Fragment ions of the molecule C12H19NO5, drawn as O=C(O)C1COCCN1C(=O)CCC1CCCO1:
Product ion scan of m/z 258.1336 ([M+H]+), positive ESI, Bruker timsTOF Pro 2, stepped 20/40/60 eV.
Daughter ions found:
77.0387 3
79.0545 14
81.0338 3
81.0699 22
85.0284 23
86.0601 20
109.0650 10
127.0755 100
132.0656 18
258.1340 11
